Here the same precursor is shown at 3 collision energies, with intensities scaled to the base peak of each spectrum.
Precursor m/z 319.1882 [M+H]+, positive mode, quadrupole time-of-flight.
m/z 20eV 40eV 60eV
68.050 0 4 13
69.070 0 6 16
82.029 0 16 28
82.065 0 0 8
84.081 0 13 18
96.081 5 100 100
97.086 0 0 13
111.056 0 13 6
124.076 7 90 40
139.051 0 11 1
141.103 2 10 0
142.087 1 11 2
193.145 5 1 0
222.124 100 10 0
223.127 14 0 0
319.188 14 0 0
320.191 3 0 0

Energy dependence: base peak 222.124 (C11H16N3O2+) at low CE -> 96.081 (C6H10N+) at high CE.
- Assigned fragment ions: 222.124 C11H16N3O2+; 141.103 C7H13N2O+; 139.051 C6H7N2O2+; 124.076 C7H10NO+; 111.056 C5H7N2O+; 96.081 C6H10N+; 84.081 C5H10N+; 82.029 C4H4NO+
- What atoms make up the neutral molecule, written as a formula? C15H22N6O2
- Structure, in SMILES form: Cc1nc(C)n(CC2CCCN2CC(=O)Nc2cc(C)no2)n1
